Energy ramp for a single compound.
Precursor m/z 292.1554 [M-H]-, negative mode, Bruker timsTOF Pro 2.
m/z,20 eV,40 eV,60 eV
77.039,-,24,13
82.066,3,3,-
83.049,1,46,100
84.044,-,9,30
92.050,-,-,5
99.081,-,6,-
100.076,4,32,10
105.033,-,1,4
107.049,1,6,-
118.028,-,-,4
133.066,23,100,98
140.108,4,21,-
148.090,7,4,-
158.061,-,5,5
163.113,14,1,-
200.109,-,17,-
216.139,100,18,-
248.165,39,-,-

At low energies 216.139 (C14H18NO-) dominates the spectrum; 83.049 (C5H7O-) does so at high energies.
Fragments	248.165 C15H22NO2-; 216.139 C14H18NO-; 200.109 C13H14NO-; 140.108 C8H14NO-; 133.066 C9H9O-; 100.076 C5H10NO-; 84.044 C4H6NO-; 83.049 C5H7O-
Formula	C16H23NO4
Smiles	COc1ccccc1C(C)(C)NC(=O)C(C(=O)O)C(C)C
